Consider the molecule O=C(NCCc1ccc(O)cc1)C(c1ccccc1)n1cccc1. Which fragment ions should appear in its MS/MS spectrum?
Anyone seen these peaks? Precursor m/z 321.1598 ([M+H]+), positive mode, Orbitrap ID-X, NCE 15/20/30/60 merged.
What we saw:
Dominant (above 30% of base peak):
91.0539 [C7H7+],121.0645 [C8H9O+],136.0754 [C8H10NO+],156.0805 [C11H10N+],226.1227 [C15H16NO+],321.1600 [C20H21N2O2+]
Intermediate (5-30%):
93.0695 [C7H9+],106.0648 [C7H8N+],119.0488 [C8H7O+],129.0696,138.0911 [C8H12NO+],254.1178 [C16H16NO2+]
